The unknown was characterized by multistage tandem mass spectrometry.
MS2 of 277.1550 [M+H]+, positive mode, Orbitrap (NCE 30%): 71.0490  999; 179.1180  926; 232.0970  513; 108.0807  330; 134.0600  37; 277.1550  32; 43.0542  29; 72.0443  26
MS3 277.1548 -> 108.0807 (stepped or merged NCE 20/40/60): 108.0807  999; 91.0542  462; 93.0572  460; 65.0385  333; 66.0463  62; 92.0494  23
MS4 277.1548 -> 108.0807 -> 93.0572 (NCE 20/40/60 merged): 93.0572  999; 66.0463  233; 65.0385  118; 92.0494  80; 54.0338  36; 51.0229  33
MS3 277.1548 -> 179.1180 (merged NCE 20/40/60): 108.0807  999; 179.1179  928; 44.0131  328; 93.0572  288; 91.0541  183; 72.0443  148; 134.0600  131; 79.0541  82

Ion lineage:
C15H21N2O3+ -(C8H11NO3)-> C7H10N+ -(CH3)-> C6H7N+
C15H21N2O3+ -(C5H6O2)-> C10H15N2O+
{"formula": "C15H20N2O3", "smiles": "CCNC(=O)c1ccc(C)c(NC(=O)C2CCCO2)c1"}
